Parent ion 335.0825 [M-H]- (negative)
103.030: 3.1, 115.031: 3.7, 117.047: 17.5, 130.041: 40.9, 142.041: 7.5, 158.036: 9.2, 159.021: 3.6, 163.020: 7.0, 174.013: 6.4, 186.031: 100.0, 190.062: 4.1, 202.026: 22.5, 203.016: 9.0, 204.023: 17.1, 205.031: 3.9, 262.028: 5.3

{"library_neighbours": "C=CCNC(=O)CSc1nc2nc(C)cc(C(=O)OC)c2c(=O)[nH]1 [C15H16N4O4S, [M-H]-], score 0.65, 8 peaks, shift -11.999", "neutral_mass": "336.0892", "formula": "C14H16N4O4S", "fragments": "202.026 C9H4N3O3-, 186.031 C9H4N3O2-, 130.041 C7H4N3-", "name": "methyl 2-{[(dimethylcarbamoyl)methyl]sulfanyl}-7-methyl-4-oxo-3H,4H-pyrido[2,3-d]pyrimidine-5-carboxylate", "smiles": "c12nc(C)cc(C(=O)OC)c1c(=O)[nH]c(SCC(=O)N(C)C)n2", "instrument": "Bruker timsTOF Pro 2", "collision_energy": "60 eV", "ccs": "180.7"}
